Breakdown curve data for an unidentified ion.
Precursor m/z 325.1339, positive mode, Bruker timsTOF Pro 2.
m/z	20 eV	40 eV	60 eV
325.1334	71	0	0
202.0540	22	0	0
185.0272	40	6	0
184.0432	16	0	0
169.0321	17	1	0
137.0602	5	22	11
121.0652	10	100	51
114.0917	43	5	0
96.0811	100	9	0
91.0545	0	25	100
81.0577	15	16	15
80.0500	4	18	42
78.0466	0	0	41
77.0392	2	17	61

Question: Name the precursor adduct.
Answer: [M+H]+
Question: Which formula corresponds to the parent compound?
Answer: C14H20N4O3S
Question: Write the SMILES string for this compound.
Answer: COc1ccc(S(=O)(=O)NCc2cn(C(C)C)nn2)c(C)c1
